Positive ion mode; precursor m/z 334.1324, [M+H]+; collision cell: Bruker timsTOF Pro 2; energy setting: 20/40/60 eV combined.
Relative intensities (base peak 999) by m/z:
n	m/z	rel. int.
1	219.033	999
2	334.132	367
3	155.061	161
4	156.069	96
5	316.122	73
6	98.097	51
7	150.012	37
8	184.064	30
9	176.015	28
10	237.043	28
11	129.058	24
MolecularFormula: C17H20ClN3O2
Predicted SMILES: Cc1cc(C(=O)N2CC(O)CCC2C)nn1-c1cccc(Cl)c1
